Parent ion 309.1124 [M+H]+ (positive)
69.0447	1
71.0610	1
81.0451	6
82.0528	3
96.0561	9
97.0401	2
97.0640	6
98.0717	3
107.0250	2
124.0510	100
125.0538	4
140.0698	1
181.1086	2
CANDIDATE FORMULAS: C14H17ClN4O2 (+3.6 ppm), C11H21Cl2F3N2 (+5.6 ppm), C13H25O2PS2 (+5.7 ppm), C10H15F3N6S (+6.6 ppm), C11H18ClF5N2 (-8.9 ppm); 52 CHNOPSFCl formulas within 10 ppm
FORMULA: C14H17ClN4O2
FRAGMENTS: 124.0510 C5H6N3O+; 98.0717 C4H8N3+; 96.0561 C4H6N3+; 81.0451 C4H5N2+
SMILES: c1cccc(OC(C)CNC(=O)Nc2cnn(C)c2)c1Cl
NAME: 1-[2-(2-chlorophenoxy)propyl]-3-(1-methyl-1H-pyrazol-4-yl)urea
INSTRUMENT: Bruker timsTOF Pro 2
COLLISION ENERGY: 40 eV
CCS: 173.4
